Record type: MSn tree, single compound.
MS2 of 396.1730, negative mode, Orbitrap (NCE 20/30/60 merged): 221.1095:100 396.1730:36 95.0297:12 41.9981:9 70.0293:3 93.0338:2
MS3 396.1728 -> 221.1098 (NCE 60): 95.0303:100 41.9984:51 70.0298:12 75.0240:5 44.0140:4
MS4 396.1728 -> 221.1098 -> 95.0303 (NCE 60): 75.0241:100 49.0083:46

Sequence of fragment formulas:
C22H23FN3O3- -(C10H9NO2)-> C12H14FN2O- -(C6H10N2O)-> C6H4F-
ADDUCT: [M-H]-
FORMULA: C22H24FN3O3
SMILES: O=C(NC1CCN(C(=O)C2NCCOc3ccccc32)CC1)c1ccc(F)cc1
